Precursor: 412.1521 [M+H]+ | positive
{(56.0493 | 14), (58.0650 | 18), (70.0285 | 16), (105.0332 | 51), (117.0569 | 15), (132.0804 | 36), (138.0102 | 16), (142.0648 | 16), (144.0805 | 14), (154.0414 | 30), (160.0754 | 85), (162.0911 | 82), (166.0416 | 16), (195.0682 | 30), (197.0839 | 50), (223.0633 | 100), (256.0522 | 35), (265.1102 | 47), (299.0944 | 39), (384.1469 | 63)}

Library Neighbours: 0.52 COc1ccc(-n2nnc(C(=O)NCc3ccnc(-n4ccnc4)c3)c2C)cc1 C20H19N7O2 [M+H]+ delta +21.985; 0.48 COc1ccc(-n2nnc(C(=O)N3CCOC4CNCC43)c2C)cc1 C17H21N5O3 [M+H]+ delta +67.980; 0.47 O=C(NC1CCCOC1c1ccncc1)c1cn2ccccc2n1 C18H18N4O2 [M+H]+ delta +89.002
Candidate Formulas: C22H17N7O2 (+1.1 ppm), C21H22ClN5O2 (-3.4 ppm), C14H26F4NO6P (+3.5 ppm), C18H25N3O6S (-3.9 ppm), C19H23F2N3O3S (+4.9 ppm); 77 CHNOPSFCl formulas within 5 ppm
Formula: C21H22ClN5O2
Precursor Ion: C21H23ClN5O2+
Rdbe: 13
Smiles: CCC(C(=O)N1CCN(c2cccc(Cl)c2)CC1)n1nnc2ccccc2c1=O
Instrument: Orbitrap ID-X
Collision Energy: NCE 15/20/60 merged
